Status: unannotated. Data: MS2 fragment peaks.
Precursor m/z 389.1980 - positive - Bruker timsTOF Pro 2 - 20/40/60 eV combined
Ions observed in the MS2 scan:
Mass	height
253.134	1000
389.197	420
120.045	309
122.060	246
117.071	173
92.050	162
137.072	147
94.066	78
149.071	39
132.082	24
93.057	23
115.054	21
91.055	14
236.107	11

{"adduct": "[M+H]+", "neutral_mass": "388.1899", "precursor_ion": "C23H25N4O2+", "fragments": "253.134 C16H17N2O+, 149.071 C8H9N2O+, 137.072 C7H9N2O+, 122.060 C7H8NO+, 120.045 C7H6NO+, 117.071 C9H9+, 94.066 C6H8N+, 92.050 C6H6N+", "formula": "C23H24N4O2", "rdbe": "14", "groups": "amide, benzene ring, pyridine", "smiles": "Cc1ccc(C(=O)NCc2ccc(C(C)NC(=O)c3ccc(C)nc3)cc2)cn1"}
